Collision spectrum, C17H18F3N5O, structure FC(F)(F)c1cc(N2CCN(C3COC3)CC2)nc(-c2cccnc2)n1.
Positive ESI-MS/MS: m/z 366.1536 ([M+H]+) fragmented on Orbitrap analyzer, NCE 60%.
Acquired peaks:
high [above 30% of base peak]: 224.0434 [C10H5F3N3+] 267.0855 [C12H10F3N4+] 293.1012 [C14H12F3N4+]. mid [5-30%]: 56.0495 [C3H6N+] 70.0651 [C4H8N+] 137.0322 163.0477 199.0479 [C9H6F3N2+] 240.0744 [C11H9F3N3+]. low [below 5%]: 42.0339 [C2H4N+] 68.0494 [C4H6N+] 82.0651 [C5H8N+] 96.0808 [C6H10N+] 105.0448 143.0417 226.0592 [C10H7F3N3+] 241.0697 [C10H8F3N4+] 253.0700 [C11H8F3N4+] 265.0695 [C12H8F3N4+] 266.0903 [C13H11F3N3+].
